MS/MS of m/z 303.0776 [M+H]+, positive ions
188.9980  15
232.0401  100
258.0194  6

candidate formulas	C12H16Cl2N4O (+0.7 ppm), C11H16ClN4O2P (+1.3 ppm), C10H12ClFN6O2 (+3.0 ppm), C12H12F2N2O5 (-3.7 ppm); 30 CHNOPSFCl formulas within 5 ppm
formula	C12H16Cl2N4O
precursor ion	C12H17Cl2N4O+
smiles	CCNC(=O)N1CCN(c2ncc(Cl)cc2Cl)CC1
instrument	Orbitrap ID-X
collision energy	20% (normalized)
